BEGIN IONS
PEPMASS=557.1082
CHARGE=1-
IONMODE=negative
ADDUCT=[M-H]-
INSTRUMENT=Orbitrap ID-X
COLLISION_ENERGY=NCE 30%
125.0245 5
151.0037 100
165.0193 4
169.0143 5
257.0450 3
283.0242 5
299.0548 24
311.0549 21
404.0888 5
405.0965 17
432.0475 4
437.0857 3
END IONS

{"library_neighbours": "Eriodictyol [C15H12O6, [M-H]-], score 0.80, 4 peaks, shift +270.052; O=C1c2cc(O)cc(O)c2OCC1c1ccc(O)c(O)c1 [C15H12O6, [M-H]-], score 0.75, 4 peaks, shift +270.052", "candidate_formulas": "C18H30F3O12PS (+1.3 ppm), C30H22O11 (-1.3 ppm), C19H32ClF4N2O4PS2 (-2.0 ppm); 388 CHNOPSFCl formulas within 5 ppm", "formula": "C30H22O11", "class": "Phenylpropanoids and polyketides / 2-arylbenzofuran flavonoids", "groups": "ketone; phenol; alcohol; benzene ring", "smiles": "c12c(c(O)cc3c1C1(Oc4cc(O)cc(O)c4C1=O)C(O)(c1ccc(O)cc1)O3)CC(O)C(c1ccc(O)cc1)O2"}
